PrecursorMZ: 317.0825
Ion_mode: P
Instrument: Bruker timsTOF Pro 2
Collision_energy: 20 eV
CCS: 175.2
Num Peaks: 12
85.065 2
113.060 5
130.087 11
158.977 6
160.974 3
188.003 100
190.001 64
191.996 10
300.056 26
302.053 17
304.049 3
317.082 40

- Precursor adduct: [M+H]+
- what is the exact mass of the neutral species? 316.0745
- Annotated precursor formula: C14H19Cl2N2O2+
- What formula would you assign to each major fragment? 300.056 C14H16Cl2NO2+, 188.003 C8H8Cl2N+, 158.977 C7H5Cl2+, 130.087 C6H12NO2+, 113.060 C6H9O2+
- Interpret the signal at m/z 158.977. C7H5Cl2+
- What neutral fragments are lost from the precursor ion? H3N (ammonia) to 300.056
- Give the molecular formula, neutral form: C14H18Cl2N2O2
- Number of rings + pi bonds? 6
- Which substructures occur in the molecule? amide, secondary amine, benzene ring, aryl chloride
- Annotated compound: 4-({[(3,5-dichlorophenyl)methyl]amino}methyl)oxane-4-carboxamide
- What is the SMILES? NC(=O)C1(CNCc2cc(Cl)cc(Cl)c2)CCOCC1
